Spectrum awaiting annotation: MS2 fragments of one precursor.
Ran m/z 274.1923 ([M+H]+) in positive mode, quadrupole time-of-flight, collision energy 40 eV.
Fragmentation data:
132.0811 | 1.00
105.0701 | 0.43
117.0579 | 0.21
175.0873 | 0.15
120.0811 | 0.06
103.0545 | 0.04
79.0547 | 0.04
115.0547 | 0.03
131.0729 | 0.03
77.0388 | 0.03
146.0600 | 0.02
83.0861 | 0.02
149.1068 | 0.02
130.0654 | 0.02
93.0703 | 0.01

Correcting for [M+H]+, the parent compound comes out at 274.1923 - 1.0073 = 273.1850 Da.
10 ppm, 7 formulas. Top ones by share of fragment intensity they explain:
C13H24FN3O2 -0.8 ppm, 3%
C14H28NO2P -2.7 ppm, 3%
C16H23N3O +3.3 ppm, 99%
C9H20FN9 +9.0 ppm, 39%
C13H27N3OS -9.0 ppm, 3%
Highest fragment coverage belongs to C16H23N3O, which deviates by +3.3 ppm and has RDBE 7.
Major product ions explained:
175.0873 C10H11N2O+, loss of C6H13N
132.0811 C9H10N+, loss of C7H14N2O
120.0811 C8H10N+, loss of C8H14N2O
117.0579 C8H7N+, loss of C8H17N2O
105.0701 C8H9+, loss of C8H15N3O
ID: O=C(NCc1ccc2c(c1)CNC2)NC1CCCCC1  FORMULA: C16H23N3O
